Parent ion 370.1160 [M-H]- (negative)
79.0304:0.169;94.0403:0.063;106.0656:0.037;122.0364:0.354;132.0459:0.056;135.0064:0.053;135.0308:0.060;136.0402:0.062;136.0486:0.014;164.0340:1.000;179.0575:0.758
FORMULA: C17H17N5O5
FRAGMENTS: 179.0575 C7H7N4O2-, 164.0340 C8H6NO3-, 136.0402 C7H6NO2-, 135.0308 C5H3N4O-, 132.0459 C8H6NO-, 106.0656 C7H8N-
RDBE: 12
SMILES: Cc1cc(NC(=O)Cn2cnc3c2c(=O)n(C)c(=O)n3C)ccc1C(=O)O
INSTRUMENT: Bruker timsTOF Pro 2
COLLISION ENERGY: 60 eV
CCS: 192.7
